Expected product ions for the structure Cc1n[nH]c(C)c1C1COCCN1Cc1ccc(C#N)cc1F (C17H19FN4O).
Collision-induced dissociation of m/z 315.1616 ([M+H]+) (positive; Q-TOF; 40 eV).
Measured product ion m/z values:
[97.0770,283];[107.0303,42];[110.0845,39];[123.0925,93];[134.0411,999];[139.0874,313];[177.0831,69];[219.0936,63]
